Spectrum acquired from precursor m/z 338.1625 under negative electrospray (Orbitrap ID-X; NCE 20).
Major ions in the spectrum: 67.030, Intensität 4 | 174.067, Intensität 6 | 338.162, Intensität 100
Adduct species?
[M-H]-
Monoisotopic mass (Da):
339.1695
Which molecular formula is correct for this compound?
C18H21N5O2
Formula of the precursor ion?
C18H20N5O2-
Translate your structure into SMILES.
COc1cccc2c(NC3CC(Cn4ccnc4)CC3O)ncnc12
